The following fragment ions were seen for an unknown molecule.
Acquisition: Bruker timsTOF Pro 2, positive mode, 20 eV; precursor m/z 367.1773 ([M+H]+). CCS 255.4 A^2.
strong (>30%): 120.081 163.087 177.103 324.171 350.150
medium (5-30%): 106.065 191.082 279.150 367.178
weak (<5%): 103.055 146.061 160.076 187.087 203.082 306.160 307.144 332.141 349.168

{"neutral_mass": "366.1692", "precursor_ion": "C20H23N4O3+", "fragments": "350.150 C20H20N3O3+; 324.171 C19H22N3O2+; 279.150 C18H19N2O+; 191.082 C10H11N2O2+; 177.103 C10H13N2O+; 163.087 C9H11N2O+; 120.081 C8H10N+; 106.065 C7H8N+", "neutral_losses": "H3N (ammonia) to 350.150; CHNO (isocyanic acid) to 324.171", "diagnostic_ions": "120.081 = phenylalanine immonium", "formula": "C20H22N4O3", "rdbe": "12", "groups": "amide, lactam, urea, benzene ring", "smiles": "NC(=O)NC(Cc1ccccc1)C(=O)NC1CCN(c2ccccc2)C1=O"}
